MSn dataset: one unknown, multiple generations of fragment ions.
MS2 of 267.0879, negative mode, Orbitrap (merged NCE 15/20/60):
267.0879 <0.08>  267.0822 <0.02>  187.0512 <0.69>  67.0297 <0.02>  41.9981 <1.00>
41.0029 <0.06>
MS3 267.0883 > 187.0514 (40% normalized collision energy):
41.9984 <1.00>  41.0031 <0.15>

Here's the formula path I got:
C14H11N4O2- -(C4H4N2)-> C10H7N2O2-
1. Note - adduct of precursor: [M-H]-
2. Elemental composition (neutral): C14H12N4O2
3. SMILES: O=C(NCc1cnc[nH]1)c1cc(-c2ccccc2)no1
